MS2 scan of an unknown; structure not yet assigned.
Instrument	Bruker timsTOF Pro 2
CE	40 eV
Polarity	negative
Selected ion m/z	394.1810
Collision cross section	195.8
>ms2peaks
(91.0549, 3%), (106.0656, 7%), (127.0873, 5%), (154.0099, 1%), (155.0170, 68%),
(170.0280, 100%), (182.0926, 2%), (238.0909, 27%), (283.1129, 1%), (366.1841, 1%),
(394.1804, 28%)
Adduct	[M-H]-
Neutral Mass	395.1879
Precursor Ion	C19H28N3O4S-
Fragments	238.0909 C12H16NO2S-; 170.0280 C7H8NO2S-; 155.0170 C7H7O2S-; 127.0873 C6H11N2O-; 106.0656 C7H8N-
Formula	C19H29N3O4S
Rdbe	7
Groups	amide; lactam; sulfonamide; benzene ring
Smiles	Cc1ccc(S(=O)(=O)NC(CC(C)C)C(=O)NC2CCCCNC2=O)cc1
